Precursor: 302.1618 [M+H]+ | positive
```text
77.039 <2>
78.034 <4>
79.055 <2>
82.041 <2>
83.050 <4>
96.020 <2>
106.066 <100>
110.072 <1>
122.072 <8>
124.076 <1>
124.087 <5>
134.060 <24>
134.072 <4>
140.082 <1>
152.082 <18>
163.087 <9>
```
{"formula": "C15H19N5O2", "fragments": "163.087 C9H11N2O+; 152.082 C7H10N3O+; 134.060 C8H8NO+; 122.072 C6H8N3+; 106.066 C7H8N+", "smiles": "CCc1cccnc1C(=O)NCC1CCOC1c1ncn[nH]1", "instrument": "Bruker timsTOF Pro 2", "collision_energy": "40 eV", "ccs": "170.7"}
